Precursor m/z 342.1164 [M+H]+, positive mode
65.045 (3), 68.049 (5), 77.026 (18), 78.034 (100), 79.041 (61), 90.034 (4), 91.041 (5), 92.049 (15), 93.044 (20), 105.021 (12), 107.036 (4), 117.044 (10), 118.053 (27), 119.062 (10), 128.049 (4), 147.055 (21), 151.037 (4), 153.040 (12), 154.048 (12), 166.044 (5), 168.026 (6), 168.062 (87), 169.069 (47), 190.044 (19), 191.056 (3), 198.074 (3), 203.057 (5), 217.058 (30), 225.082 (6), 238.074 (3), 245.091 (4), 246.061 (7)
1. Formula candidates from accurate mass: C17H13F2N5O (+0.9 ppm), C15H18F2N3O2P (-3.9 ppm), C10H24N5O2PS2 (-5.2 ppm), C8H16F5N5O4 (-9.2 ppm); 70 CHNOPSFCl formulas within 10 ppm
2. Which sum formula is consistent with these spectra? C17H13F2N5O
3. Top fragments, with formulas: 169.069 C9H9F2N+; 168.062 C9H8F2N+; 78.034 C5H4N+
4. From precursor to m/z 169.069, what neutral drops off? C8H5N4O
5. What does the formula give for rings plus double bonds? 13
6. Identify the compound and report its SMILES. O=C(c1cncc(-n2ccnn2)c1)N1CCCc2cc(F)c(F)cc21
7. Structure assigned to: 6,7-difluoro-1-[5-(1H-1,2,3-triazol-1-yl)pyridine-3-carbonyl]-1,2,3,4-tetrahydroquinoline
8. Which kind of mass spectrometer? Bruker timsTOF Pro 2
9. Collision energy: 60 eV
10. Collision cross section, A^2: 179.0
